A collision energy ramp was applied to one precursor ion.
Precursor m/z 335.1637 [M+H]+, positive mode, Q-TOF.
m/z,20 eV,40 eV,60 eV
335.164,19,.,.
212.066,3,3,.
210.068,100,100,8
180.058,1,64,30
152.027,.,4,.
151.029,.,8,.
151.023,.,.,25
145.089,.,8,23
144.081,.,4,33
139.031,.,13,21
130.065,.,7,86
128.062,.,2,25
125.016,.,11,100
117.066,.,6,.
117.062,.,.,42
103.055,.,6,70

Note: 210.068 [C11H13ClNO+] is the top peak at low CE, replaced by 125.016 [C7H6Cl+] once the energy is high.
Question: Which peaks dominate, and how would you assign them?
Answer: 210.068 C11H13ClNO+; 180.058 C10H11ClN+; 145.089 C10H11N+; 144.081 C10H10N+; 139.031 C8H8Cl+; 130.065 C9H8N+; 128.062 C10H8+; 125.016 C7H6Cl+
Question: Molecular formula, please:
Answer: C17H23ClN4O
Question: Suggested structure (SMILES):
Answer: CC(C)Cn1ncnc1CN1CCOC(c2cccc(Cl)c2)C1
